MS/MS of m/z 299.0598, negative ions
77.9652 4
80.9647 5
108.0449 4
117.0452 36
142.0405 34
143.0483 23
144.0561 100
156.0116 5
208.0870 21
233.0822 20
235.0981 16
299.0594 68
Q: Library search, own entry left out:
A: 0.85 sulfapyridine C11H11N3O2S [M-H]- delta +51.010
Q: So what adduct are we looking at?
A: [M-H]-
Q: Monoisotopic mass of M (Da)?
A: 300.0681
Q: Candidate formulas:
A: C7H15ClFN6O2P (+1.4 ppm), C14H12N4O2S (-3.4 ppm), C15H18Cl2O2 (-4.4 ppm); 25 CHNOPSFCl formulas within 5 ppm
Q: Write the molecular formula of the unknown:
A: C14H12N4O2S
Q: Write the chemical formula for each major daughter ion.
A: 144.0561 C8H6N3-; 143.0483 C8H5N3-; 142.0405 C8H4N3-
Q: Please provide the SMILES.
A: c1(NS(=O)(=O)c2ccc(N)cc2)cnc2ccccc2n1
Q: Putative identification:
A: sulfaquinoxaline
Q: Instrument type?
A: Orbitrap ID-X
Q: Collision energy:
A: NCE 45%
